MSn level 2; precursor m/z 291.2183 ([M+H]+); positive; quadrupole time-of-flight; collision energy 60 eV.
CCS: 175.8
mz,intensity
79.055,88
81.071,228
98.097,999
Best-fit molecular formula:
C16H26N4O
Best-matching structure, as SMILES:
Cn1nccc1C1CCN(C(=O)C2(N)CCCCC2)CC1
Name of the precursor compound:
1-[4-(1-methyl-1H-pyrazol-5-yl)piperidine-1-carbonyl]cyclohexan-1-amine
